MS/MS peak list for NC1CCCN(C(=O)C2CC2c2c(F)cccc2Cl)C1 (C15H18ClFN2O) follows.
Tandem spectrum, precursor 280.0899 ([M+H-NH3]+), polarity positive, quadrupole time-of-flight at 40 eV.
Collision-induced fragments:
major (30-100%): 134.053 [C9H7F+]
moderate (5-30%): 162.049,143.005,133.046 [C9H6F+],146.070
